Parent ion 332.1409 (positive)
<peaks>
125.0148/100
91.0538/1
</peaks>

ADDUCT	[M+H]+
CANDIDATE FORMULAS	C19H22ClNO2 (-0.9 ppm), C10H24ClFN5O2P (-1.2 ppm), C14H23Cl2N5 (+1.7 ppm); 26 CHNOPSFCl formulas within 5 ppm
FORMULA	C19H22ClNO2
RDBE	9
SMILES	C1CCOC1CNCc1ccccc1OCc1ccc(Cl)cc1
INSTRUMENT	Orbitrap ID-X
COLLISION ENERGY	NCE 60%
